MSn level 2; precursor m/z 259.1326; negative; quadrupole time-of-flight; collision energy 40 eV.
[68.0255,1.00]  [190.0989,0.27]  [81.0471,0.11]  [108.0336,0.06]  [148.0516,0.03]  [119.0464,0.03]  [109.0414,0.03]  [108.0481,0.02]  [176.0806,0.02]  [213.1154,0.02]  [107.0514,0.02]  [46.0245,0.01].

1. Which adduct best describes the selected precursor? [M-H]-
2. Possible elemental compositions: C14H19F3O (+4.1 ppm), C12H16N6O (+5.1 ppm), C12H24N2S2 (+6.9 ppm), C13H21FO4 (-9.7 ppm); 13 CHNOPSFCl formulas within 10 ppm
3. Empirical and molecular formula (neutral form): C12H16N6O
4. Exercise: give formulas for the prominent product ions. 190.0989 C10H12N3O-, 81.0471 C4H5N2-, 68.0255 C2H2N3-
5. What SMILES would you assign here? Cc1[nH]ncc1C(=O)N1CCCC1Cn1ccnn1
